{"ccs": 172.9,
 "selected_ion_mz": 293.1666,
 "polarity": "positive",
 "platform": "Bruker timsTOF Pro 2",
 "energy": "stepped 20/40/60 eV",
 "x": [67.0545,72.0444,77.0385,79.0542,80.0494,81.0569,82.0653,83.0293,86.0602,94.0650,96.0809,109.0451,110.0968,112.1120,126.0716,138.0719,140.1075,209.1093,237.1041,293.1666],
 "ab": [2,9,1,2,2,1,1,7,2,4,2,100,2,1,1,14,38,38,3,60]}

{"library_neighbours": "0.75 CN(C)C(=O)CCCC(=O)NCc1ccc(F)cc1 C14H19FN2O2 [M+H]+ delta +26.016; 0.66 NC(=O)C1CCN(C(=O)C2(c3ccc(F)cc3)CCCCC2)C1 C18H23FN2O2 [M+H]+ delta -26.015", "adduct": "[M+H]+", "formula": "C16H21FN2O2", "precursor_ion": "C16H22FN2O2+", "fragments": "237.1041 C12H14FN2O2+, 209.1093 C11H14FN2O+, 140.1075 C8H14NO+, 138.0719 C8H9FN+, 109.0451 C7H6F+, 94.0650 C6H8N+, 72.0444 C3H6NO+", "diagnostic_ions": "109.0451 = fluorobenzyl", "smiles": "O=C(CN1CCOC(C2CC2)C1)NCc1ccccc1F"}
